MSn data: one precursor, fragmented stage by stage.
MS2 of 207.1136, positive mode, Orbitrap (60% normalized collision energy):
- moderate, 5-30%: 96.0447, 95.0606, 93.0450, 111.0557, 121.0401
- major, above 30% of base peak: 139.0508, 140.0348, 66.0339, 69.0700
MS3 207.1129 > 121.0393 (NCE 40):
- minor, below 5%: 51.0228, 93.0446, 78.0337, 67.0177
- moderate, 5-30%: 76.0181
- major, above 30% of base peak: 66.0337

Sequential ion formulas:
C11H15N2O2+ -(C5H10O)-> C6H5N2O+
adduct	[M+H]+
formula	C11H14N2O2
smiles	O=C(O)c1ccnc(NC2CCCC2)c1
name	2-(CYCLOPENTYLAMINO)ISONICOTINIC ACID
